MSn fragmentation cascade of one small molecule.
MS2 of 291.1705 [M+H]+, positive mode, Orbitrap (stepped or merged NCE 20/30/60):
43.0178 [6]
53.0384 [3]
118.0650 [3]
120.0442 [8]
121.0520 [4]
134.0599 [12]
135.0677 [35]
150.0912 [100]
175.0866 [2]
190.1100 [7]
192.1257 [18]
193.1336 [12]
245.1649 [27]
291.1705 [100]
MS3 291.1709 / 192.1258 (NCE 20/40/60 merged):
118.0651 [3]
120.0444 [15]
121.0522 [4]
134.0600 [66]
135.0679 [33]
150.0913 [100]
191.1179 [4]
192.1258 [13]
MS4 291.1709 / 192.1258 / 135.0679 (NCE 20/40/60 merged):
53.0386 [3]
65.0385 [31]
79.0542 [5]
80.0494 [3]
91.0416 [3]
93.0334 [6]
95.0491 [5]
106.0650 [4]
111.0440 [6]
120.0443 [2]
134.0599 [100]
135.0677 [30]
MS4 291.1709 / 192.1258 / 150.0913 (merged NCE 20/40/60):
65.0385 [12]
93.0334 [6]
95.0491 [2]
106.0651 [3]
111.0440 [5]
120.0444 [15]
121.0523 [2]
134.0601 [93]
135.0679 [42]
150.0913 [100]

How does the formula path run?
C16H23N2O3+, minus C5H7O2 gives C11H16N2O+, minus C3H7N gives C8H9NO+
C16H23N2O3+, minus C5H7O2 gives C11H16N2O+, minus C2H4N gives C9H12NO+
Formula: C16H22N2O3
Smiles: c1ccc(OC)c(N2CCN(C(C(=O)O)C3CC3)CC2)c1
